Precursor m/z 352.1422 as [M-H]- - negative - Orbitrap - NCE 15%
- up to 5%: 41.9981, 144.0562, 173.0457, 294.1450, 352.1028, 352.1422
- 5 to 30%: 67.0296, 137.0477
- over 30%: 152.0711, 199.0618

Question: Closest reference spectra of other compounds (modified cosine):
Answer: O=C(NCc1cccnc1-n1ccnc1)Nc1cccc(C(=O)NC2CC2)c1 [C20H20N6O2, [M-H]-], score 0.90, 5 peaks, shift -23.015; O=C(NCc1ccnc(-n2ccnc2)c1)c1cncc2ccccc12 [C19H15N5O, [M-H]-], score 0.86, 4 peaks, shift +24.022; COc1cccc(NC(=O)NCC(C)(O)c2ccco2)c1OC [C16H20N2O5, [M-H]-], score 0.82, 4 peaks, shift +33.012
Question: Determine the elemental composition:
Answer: C18H19N5O3
Question: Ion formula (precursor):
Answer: C18H18N5O3-
Question: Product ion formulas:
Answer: 199.0618 C10H7N4O-, 152.0711 C8H10NO2-, 67.0296 C3H3N2-
Question: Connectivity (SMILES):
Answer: COc1ccc(OC)c(NC(=O)NCc2cccnc2-n2ccnc2)c1
